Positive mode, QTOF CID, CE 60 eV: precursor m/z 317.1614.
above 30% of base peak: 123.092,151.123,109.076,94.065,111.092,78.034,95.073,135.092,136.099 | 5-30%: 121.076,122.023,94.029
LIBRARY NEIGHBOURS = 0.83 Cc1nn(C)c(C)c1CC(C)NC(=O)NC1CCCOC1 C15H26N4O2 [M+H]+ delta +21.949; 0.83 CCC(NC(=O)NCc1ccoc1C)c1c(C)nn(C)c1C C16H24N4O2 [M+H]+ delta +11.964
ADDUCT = [M+H]+
FORMULA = C16H20N4O3
FRAGMENTS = 151.123 C9H15N2+; 136.099 C8H12N2+; 135.092 C8H11N2+; 123.092 C7H11N2+; 111.092 C6H11N2+; 109.076 C6H9N2+; 94.065 C6H8N+; 78.034 C5H4N+
RDBE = 9
SMILES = CCC(NC(=O)c1cccc(C(=O)O)n1)c1c(C)nn(C)c1C
